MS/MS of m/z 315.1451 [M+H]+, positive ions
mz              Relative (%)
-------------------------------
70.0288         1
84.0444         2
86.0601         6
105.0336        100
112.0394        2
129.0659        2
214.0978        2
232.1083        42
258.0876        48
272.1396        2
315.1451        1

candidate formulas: C16H18N4O3 (-0.2 ppm), C8H20ClFN8O2 (-1.1 ppm), C12H22F3N2O2P (+2.3 ppm), C13H19FN4O4 (-3.9 ppm), C9H15FN10O2 (+4.7 ppm); 21 CHNOPSFCl formulas within 5 ppm
formula: C16H18N4O3
smiles: O=C(NC1CC1)N1CCOC(c2noc(-c3ccccc3)n2)C1
instrument: Orbitrap ID-X
collision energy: NCE 20
